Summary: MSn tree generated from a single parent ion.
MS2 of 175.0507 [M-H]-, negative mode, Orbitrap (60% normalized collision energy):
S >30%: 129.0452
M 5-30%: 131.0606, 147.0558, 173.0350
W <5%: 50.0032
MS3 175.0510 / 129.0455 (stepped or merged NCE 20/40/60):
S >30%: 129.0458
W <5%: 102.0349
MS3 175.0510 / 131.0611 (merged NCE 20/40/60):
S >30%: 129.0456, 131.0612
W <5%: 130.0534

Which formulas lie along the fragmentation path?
C9H7N2O2-, minus CH2O2 gives C8H5N2-
C9H7N2O2-, minus CO2 gives C8H7N2-
Question: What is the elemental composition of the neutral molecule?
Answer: C9H8N2O2
Question: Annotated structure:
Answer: O=C(O)Cc1c[nH]c2cnccc12
